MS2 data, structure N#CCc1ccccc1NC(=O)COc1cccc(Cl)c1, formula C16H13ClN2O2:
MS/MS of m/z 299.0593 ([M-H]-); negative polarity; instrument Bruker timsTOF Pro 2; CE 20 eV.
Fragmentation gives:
strong (>30%): 126.995 [C6H4ClO-] 241.054 299.061 [C16H12ClN2O2-]
medium (5-30%): 131.061 [C8H7N2-] 144.045 [C9H6NO-] 171.056 [C10H7N2O-]
weak (<5%): 172.040 [C10H6NO2-] 251.038 281.049 [C16H10ClN2O-]
